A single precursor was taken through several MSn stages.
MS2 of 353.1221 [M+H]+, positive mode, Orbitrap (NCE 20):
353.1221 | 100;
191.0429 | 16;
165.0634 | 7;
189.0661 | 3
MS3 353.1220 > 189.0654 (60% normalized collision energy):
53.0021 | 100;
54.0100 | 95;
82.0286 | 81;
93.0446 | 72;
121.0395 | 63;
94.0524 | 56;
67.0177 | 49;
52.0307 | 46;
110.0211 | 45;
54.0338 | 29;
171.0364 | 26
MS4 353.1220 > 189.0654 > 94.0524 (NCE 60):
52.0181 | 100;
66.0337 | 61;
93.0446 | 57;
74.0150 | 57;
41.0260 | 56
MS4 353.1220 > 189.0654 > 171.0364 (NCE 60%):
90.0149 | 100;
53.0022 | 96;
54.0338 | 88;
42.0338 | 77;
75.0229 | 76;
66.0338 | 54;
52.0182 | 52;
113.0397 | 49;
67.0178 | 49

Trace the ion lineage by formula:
C16H16F3N4O2+ -(C6H7F3N2)-> C10H9N2O2+ -(C5H3O2)-> C5H6N2+
{"formula": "C16H15F3N4O2", "smiles": "Cc1nn(CC(F)(F)F)cc1C(=O)Nc1ccc2c(c1)C(=O)NCC2"}
